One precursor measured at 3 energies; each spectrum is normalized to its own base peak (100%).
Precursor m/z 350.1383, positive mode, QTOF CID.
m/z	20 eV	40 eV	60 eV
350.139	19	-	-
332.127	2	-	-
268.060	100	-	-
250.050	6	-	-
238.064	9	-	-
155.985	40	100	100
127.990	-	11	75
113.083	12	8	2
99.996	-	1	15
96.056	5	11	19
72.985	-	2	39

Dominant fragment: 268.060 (C10H11ClN5O2+) at low energy, 155.985 (C6H3ClNO2+) at high energy.
Question: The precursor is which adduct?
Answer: [M+H]+
Question: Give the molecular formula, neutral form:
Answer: C16H20ClN5O2
Question: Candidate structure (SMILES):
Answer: c1(CNC(=O)c2cnc(OC3CCCCC3)c(Cl)c2)ncn(C)n1
